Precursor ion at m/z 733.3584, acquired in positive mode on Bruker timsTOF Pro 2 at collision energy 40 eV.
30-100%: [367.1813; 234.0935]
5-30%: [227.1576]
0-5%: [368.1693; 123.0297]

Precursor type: [2M+H]+. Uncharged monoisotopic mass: 366.1744. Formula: C22H23FN2O2. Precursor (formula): C44H47F2N4O4+. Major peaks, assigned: 367.1813 C22H24FN2O2+.
